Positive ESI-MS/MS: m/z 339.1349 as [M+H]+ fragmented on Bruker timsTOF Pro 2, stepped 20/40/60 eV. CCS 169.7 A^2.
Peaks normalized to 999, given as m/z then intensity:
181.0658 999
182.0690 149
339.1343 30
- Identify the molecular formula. C19H18N2O4
- State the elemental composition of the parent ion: C19H19N2O4+
- What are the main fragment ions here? 181.0658 C13H9O+
- Functional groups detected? amide; benzene ring; morpholine
- Output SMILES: C1C(C(N)=O)OCCN1C(=O)C1c2ccccc2Oc2ccccc21
